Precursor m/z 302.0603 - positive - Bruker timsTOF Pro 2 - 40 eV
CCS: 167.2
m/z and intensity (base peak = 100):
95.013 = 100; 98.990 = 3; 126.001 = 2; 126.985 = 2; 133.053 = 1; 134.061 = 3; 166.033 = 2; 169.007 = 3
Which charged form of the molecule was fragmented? [M+H]+
Chemical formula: C14H11N3O3S
Assigned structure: COc1cccc(-c2nsc(NC(=O)c3ccoc3)n2)c1
